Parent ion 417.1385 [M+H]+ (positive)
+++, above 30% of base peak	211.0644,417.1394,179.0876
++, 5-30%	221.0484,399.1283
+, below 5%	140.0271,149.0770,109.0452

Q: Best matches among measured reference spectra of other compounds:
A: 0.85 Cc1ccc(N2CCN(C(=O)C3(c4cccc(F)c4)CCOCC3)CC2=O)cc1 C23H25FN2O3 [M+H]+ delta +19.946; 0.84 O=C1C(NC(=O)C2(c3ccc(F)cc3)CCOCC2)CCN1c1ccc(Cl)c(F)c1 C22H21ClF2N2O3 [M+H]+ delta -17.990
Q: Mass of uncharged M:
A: 416.1303
Q: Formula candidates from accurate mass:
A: C16H27Cl2F5O2 (+1.0 ppm), C22H22ClFN2O3 (+2.2 ppm), C20H18F2N4O4 (+3.9 ppm), C23H25FO2S2 (+7.7 ppm), C18H17F5N4O2 (+9.7 ppm); 201 CHNOPSFCl formulas within 10 ppm
Q: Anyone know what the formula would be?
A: C22H22ClFN2O3
Q: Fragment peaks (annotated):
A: 399.1283 C22H21ClFN2O2+; 179.0876 C11H12FO+
Q: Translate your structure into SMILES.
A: O=C1C(NC(=O)C2(c3ccc(F)cc3)CCOCC2)CCN1c1ccccc1Cl
Q: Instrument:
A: Bruker timsTOF Pro 2
Q: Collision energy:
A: 20 eV
Q: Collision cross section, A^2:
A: 196.9
